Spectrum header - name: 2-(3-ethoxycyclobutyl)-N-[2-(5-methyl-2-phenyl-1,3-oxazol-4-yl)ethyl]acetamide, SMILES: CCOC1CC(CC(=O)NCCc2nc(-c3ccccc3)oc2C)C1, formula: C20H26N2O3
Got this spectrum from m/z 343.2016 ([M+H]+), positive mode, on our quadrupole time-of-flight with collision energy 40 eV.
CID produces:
67.0546 6
71.0495 11
77.0392 3
83.0495 62
84.0449 7
95.0496 6
99.0809 2
104.0500 31
105.0339 43
113.0600 3
124.0764 2
144.0814 13
146.0615 2
174.0920 64
186.0920 100
203.1184 23
229.0980 49
